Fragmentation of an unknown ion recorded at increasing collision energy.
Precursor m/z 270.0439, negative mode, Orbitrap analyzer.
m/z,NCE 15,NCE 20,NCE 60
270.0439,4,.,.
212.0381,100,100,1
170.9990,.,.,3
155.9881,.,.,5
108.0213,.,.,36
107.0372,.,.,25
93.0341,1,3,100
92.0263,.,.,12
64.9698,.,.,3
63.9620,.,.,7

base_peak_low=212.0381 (C9H10NO3S-); base_peak_high=93.0341 (C6H5O-)
Precursor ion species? [M-H]-
Which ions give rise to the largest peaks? 212.0381 C9H10NO3S-, 93.0341 C6H5O-, 92.0263 C6H4O-
Which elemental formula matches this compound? C11H13NO5S
Structure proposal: C=CCNS(=O)(=O)c1ccc(OCC(=O)O)cc1
